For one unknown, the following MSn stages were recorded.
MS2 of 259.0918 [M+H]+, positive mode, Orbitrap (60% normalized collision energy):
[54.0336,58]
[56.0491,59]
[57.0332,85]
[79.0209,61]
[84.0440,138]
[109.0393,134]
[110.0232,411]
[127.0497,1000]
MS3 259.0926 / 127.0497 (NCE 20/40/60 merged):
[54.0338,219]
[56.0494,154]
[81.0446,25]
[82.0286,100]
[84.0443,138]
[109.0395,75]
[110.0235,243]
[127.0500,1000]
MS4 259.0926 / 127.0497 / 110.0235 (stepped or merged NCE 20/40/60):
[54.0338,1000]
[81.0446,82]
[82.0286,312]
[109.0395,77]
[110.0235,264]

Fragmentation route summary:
C10H15N2O6+, minus C5H8O4 gives C5H7N2O2+, minus H3N gives C5H4NO2+
Provide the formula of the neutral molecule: C10H14N2O6. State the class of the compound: Nucleosides, nucleotides, and analogues > Pyrimidine nucleosides. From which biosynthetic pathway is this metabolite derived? Carbohydrates / Nucleosides / Pyrimidine nucleos(t)ides. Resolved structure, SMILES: Cc1cn(C2OC(CO)C(O)C2O)c(=O)[nH]c1=O. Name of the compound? 5-Methyluridine.
